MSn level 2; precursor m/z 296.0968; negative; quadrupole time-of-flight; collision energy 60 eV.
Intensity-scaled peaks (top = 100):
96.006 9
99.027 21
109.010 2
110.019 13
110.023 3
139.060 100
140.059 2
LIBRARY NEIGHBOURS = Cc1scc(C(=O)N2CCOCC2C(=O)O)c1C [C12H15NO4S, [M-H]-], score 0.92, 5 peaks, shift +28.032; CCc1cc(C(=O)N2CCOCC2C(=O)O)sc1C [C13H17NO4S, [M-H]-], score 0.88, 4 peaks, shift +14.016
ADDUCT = [M-H]-
CANDIDATE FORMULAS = C14H19NO4S (+2.0 ppm), C11H17F2NO6 (+5.7 ppm), C6H15F4N5O4 (-6.5 ppm); 30 CHNOPSFCl formulas within 10 ppm
FORMULA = C14H19NO4S
FRAGMENTS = 139.060 C8H11S-; 110.019 C6H6S-; 99.027 C5H7S-
SMILES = CCCc1cc(C(=O)N2CCOCC2C(=O)O)sc1C
NAME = 4-(5-methyl-4-propylthiophene-2-carbonyl)morpholine-3-carboxylic acid
